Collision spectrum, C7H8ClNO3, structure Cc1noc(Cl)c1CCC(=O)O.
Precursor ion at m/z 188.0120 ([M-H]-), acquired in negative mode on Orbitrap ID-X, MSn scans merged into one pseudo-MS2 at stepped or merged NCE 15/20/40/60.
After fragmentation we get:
41.0030 77 C2HO-
52.0190 38 C3H2N-
67.0184 100 C4H3O-
108.0452 94 C6H6NO-
152.0346 76 C7H6NO3-
188.0113 74 C7H7ClNO3-
